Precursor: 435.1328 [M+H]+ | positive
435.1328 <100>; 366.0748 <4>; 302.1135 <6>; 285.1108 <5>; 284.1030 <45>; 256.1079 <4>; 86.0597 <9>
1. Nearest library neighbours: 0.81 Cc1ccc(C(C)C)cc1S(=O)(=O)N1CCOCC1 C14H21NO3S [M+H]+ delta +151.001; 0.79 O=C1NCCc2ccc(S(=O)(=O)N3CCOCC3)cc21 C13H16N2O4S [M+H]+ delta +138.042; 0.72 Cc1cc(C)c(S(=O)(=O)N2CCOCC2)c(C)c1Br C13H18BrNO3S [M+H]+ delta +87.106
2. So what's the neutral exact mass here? 434.1260
3. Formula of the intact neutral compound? C19H22N4O6S
4. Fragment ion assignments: 284.1030 C15H14N3O3+; 256.1079 C14H14N3O2+; 86.0597 C4H8NO+
5. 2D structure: c12c(-c3ccc(OC)c(S(=O)(=O)N4CCOCC4)c3)c(C)nn1C(=O)CCC(=O)N2
6. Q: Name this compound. 3-[4-METHOXY-3-(MORPHOLINE-4-SULFONYL)PHENYL]-2-METHYL-4H,5H,6H,7H,8H-PYRAZOLO[1,5-A][1,3]DIAZEPINE-5,8-DIONE
7. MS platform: Orbitrap ID-X
8. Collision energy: 20% (normalized)
